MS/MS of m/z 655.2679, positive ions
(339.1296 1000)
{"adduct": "[2M+Na]+", "formula": "C15H19F3N2O2", "instrument": "Bruker timsTOF Pro 2", "collision_energy": "20 eV", "ccs": "228.2"}
